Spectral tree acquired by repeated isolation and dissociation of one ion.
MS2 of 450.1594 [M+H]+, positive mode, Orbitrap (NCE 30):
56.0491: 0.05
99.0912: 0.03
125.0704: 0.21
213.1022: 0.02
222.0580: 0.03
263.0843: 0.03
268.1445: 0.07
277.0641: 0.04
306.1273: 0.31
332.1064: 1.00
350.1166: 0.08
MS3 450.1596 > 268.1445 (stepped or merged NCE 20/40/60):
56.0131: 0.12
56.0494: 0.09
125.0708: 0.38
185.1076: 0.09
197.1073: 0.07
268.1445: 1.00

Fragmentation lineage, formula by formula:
C23H24N5O3S+ -(C7H6N2O2S)-> C16H18N3O+
- What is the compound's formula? C23H23N5O3S
- Top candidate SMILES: C1(N2CCCN(C(=O)Nc3cccc(C#N)c3)CC2)=NS(=O)(=O)C(c2ccccc2)=C1C
- Which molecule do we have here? N-(3-CYANOPHENYL)-4-(4-METHYL-1,1-DIOXIDO-5-PHENYL-3-ISOTHIAZOLYL)-1,4-DIAZEPANE-1-CARBOXAMIDE
